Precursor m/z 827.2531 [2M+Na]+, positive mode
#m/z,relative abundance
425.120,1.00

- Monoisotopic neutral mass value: 402.1304
- What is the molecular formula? C20H17F3N4O2
- IHD? 13
- Which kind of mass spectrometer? Bruker timsTOF Pro 2
- Which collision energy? 20 eV
- Collision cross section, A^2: 269.7
